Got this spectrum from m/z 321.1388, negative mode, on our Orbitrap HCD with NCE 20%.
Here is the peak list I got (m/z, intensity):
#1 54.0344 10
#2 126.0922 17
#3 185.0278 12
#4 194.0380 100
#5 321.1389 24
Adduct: [M-H]-
Neutral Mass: 322.1448
Formula: C17H23ClN2O2
Smiles: CCC(NC(=O)N1C2CCC1C(CO)C2)c1ccc(Cl)cc1
